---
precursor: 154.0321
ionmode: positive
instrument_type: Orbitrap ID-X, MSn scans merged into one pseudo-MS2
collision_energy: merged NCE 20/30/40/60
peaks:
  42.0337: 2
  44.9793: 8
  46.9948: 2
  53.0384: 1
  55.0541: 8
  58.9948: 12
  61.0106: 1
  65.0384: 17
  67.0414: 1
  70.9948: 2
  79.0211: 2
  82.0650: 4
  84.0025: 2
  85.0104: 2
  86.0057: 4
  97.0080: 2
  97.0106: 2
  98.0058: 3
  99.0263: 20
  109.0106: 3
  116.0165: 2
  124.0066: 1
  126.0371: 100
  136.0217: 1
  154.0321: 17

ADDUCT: [M+H-H2O]+
NEUTRAL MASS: 171.0354
PRECURSOR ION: C7H8NOS+
FRAGMENTS: 126.0371 C6H8NS+; 109.0106 C6H5S+; 86.0057 C3H4NS+
FORMULA: C7H9NO2S
RDBE: 4
NAME: 5-Isopropylthiazole-4-carboxylic acid
SMILES: CC(C)c1scnc1C(=O)O
